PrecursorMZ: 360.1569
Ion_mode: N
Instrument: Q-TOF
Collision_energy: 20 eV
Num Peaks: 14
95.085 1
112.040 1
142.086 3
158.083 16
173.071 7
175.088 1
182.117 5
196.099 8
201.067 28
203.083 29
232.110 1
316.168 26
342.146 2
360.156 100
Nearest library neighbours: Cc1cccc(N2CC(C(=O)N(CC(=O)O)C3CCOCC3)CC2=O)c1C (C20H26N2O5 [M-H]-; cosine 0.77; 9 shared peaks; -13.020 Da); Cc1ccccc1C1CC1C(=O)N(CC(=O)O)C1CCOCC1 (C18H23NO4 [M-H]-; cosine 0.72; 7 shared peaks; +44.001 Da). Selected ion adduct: [M-H]-. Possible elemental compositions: C17H29FNO2PS (+0.3 ppm), C18H23N3O5 (+1.1 ppm), C12H25F2N3O7 (-5.2 ppm); 65 CHNOPSFCl formulas within 10 ppm. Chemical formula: C18H23N3O5. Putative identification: 2-[N-(oxan-4-yl)-1-{5-oxo-1-[(pyridin-2-yl)methyl]pyrrolidin-3-yl}formamido]acetic acid. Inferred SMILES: O=C(O)CN(C(=O)C1CC(=O)N(Cc2ccccn2)C1)C1CCOCC1.
